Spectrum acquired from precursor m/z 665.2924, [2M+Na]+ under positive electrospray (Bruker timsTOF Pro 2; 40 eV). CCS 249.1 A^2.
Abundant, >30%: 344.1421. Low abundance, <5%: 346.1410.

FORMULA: C16H23N3O2S
PRECURSOR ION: C32H46N6NaO4S2+
